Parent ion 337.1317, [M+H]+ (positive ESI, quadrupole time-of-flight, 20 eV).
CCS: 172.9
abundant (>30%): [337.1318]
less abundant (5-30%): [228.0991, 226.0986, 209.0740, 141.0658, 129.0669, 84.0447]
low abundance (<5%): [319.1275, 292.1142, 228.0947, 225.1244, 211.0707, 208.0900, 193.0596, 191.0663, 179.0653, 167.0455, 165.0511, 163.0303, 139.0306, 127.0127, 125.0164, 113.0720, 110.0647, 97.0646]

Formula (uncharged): C17H21ClN2O3
What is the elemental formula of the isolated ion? C17H22ClN2O3+
Top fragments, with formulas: 209.0740 C12H14ClO+; 141.0658 C6H9N2O2+; 129.0669 C5H9N2O2+; 113.0720 C5H9N2O+; 84.0447 C4H6NO+
Characteristic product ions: 125.0164 = chlorobenzyl
Ring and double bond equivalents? 8
Does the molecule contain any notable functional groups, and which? amide, lactam, benzene ring, aryl chloride
Compound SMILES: C1(CNC(=O)C2CCC(=O)N2)(c2ccccc2Cl)CCOCC1
